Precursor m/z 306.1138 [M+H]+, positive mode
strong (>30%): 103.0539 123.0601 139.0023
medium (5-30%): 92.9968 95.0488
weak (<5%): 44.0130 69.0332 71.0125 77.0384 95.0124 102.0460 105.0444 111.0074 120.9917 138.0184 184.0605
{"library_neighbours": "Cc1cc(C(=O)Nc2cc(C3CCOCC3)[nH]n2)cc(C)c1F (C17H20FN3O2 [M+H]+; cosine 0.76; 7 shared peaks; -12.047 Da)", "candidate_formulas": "C16H16FNO4 (+0.6 ppm), C10H22Cl2FN3O2 (-2.6 ppm), C10H17FN5O3P (+4.0 ppm); 21 CHNOPSFCl formulas within 5 ppm", "formula": "C16H16FNO4", "groups": "carboxylic acid; amide; benzene ring; furan; aryl fluoride", "smiles": "Fc1ccc(C(C)N(CC)C(=O)c2cc(C(=O)O)co2)cc1", "instrument": "Orbitrap ID-X", "collision_energy": "NCE 60"}
